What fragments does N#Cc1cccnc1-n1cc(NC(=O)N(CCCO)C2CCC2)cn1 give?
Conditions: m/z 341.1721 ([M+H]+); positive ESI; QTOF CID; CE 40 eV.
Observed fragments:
**ABUNDANT** 185.046, 212.058
**LESS ABUNDANT** 76.076, 130.040, 130.123, 132.056, 159.067, 169.052
CCS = 185.7
